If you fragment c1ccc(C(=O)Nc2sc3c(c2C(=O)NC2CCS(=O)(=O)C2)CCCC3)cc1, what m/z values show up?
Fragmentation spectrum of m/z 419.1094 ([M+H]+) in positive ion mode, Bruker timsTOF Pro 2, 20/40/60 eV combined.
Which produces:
m/z (Th)|Abundance|annotation
77.0388|6|C6H5+
105.0338|33|C7H5O+
284.0754|100|C16H14NO2S+
